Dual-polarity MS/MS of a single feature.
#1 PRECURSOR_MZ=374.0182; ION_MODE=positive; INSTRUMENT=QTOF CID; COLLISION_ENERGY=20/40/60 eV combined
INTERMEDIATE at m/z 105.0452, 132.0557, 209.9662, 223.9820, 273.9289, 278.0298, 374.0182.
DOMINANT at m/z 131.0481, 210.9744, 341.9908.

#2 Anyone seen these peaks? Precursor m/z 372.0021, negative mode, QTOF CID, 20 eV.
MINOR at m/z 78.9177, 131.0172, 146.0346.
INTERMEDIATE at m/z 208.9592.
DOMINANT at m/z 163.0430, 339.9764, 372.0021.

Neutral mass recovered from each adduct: 373.0109 from 374.0182 as [M+H]+; 373.0094 from 372.0021 as [M-H]-.
Question: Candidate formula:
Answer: C13H16BrN3O3S
Question: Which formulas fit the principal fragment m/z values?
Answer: from the [M-H]- precursor, 339.9764 C12H11BrN3O2S-, 163.0430 C6H11O3S-, 131.0172 C5H7O2S-
Question: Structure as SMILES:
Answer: COC(CS(=O)(=O)Nc1ncc2[nH]ccc2c1Br)C1CC1
